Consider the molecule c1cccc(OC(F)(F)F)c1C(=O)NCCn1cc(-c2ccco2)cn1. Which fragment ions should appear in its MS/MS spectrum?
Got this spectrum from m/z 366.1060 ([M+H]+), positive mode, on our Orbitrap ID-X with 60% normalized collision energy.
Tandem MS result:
s (above 30% of base peak):
232.0580 [C10H9F3NO2+] / 189.0157 [C8H4F3O2+] / 123.0240 [C7H4FO+] / 121.0283 [C7H5O2+] / 92.0305
m (5-30%):
212.0519 [C10H8F2NO2+] / 166.0299 [C8H5FNO2+] / 123.0349
w (below 5%):
113.0396
